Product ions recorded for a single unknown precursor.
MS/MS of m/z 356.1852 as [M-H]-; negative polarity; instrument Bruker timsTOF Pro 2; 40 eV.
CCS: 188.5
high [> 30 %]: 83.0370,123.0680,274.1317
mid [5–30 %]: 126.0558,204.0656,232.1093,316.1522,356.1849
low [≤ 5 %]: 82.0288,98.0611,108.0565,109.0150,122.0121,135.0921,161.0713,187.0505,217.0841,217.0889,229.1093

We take [M-H]-, so the intact neutral weighs 356.1852 + 1.0073 = 357.1925 Da.
A 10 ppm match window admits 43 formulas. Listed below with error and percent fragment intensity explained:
C12H26F3N7S +0.6 ppm, 92%
C17H23N7O2 +3.2 ppm, 100%
C17H31N3OS2 +4.5 ppm, 96%
C12H23F4N7O +6.9 ppm, 97%
Of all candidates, C17H23N7O2 explains the product ions best (+3.2 ppm, RDBE 10).
Going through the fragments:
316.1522 C14H18N7O2-, loss of C3H4
232.1093 C12H14N3O2-, loss of C5H8N4
126.0558 C6H8NO2-, loss of C11H14N6
123.0680 C5H7N4-, loss of C12H15N3O2
83.0370 C2H3N4-, loss of C15H19N3O2
Fragment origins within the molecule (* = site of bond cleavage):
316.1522 *n1cnnc1NC(=O)C1CC(=O)N(CC)C1c1cnn(C)c1C
232.1093 *C(=O)C1CC(=O)N(CC)C1c1cnn(C)c1C
123.0680 *Nc1nncn1C1CC1
83.0370 *Nc1nncn1*
Annotation: CCN1C(=O)CC(C(=O)Nc2nncn2C2CC2)C1c1cnn(C)c1C, C17H23N7O2
